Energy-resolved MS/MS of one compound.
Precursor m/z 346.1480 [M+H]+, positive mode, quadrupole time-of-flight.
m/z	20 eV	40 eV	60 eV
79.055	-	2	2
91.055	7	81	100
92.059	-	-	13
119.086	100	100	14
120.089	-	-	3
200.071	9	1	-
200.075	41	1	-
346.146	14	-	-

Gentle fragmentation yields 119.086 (C9H11+) as the main ion, while stronger fragmentation makes 91.055 (C7H7+) the main ion.
Annotate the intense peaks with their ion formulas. 200.075 C9H14NO2S+; 119.086 C9H11+; 91.055 C7H7+. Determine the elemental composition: C19H23NO3S. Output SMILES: C(c1ccccc1)S(=O)(=O)CCNC(=O)C(C)(C)c1ccccc1.
